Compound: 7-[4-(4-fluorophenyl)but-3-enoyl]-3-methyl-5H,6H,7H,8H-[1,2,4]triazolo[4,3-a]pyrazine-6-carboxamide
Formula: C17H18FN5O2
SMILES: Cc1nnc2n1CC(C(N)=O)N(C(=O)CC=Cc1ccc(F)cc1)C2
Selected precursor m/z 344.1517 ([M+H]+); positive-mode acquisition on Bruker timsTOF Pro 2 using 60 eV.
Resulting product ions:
30-100%: 115.0552	135.0616 [C9H8F+]	133.0456 [C9H6F+]	109.0458 [C7H6F+]	96.0564
5-30%: 137.0832	110.0720
